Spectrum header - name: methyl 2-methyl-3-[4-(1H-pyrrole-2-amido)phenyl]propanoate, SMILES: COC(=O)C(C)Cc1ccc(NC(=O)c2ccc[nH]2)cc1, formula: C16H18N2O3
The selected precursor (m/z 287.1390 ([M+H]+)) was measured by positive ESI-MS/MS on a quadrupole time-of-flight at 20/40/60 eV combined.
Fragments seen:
287.1392[46] [C16H19N2O3+] 255.1135[61] [C15H15N2O2+] 205.0413[76] 199.0874[290] [C12H11N2O+] 134.0970[156] [C9H12N+] 106.0654[999] [C7H8N+] 94.0289[101] [C5H4NO+] 68.0496[45] [C4H6N+]
Ion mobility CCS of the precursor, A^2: 170.6
